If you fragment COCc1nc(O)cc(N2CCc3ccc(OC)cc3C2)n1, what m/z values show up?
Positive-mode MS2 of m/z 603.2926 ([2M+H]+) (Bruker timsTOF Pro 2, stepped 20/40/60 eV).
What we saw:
strong (>30%): 302.151 [C16H20N3O3+]
medium (5-30%): 162.092 [C10H12NO+] 270.124 [C15H16N3O2+]
weak (<5%): 135.081 [C9H11O+] 168.077 [C7H10N3O2+]
CCS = 259.3
